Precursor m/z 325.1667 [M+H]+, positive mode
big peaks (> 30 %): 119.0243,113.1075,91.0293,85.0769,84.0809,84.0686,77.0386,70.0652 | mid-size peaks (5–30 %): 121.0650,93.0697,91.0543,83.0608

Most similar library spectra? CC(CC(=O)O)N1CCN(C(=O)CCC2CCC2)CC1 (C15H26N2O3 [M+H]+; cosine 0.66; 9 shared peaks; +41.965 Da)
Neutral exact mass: 324.1586
Formula: C18H20N4O2
Fragment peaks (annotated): 119.0243 C6H3N2O+, 113.1075 C6H13N2+, 91.0293 C5H3N2+, 85.0769 C4H9N2+, 84.0809 C5H10N+, 84.0686 C4H8N2+, 77.0386 C6H5+, 70.0652 C4H8N+
Hallmark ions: 77.0386 = phenyl
Give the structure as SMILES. N#Cc1c[nH]c(C(=O)N2CCN(CCOc3ccccc3)CC2)c1
Which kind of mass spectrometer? Bruker timsTOF Pro 2
Energy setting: 60 eV
Collision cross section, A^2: 189.0
